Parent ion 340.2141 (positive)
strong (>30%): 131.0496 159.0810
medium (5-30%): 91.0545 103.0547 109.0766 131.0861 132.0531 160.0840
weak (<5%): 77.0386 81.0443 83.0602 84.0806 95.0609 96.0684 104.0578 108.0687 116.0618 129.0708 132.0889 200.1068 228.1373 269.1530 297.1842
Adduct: [M+H]+
Neutral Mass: 339.2059
Candidate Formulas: C16H26FN5O2 (-0.7 ppm), C19H25N5O (+2.7 ppm), C12H30N5O4P (+9.7 ppm); 21 CHNOPSFCl formulas within 10 ppm
Formula: C19H25N5O
Precursor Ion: C19H26N5O+
Smiles: CN(C)C1CN(C(=O)c2cccc(C3CCC3)c2)CC1n1ccnn1
Instrument: Bruker timsTOF Pro 2
Collision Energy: 40 eV
Ccs: 189.0
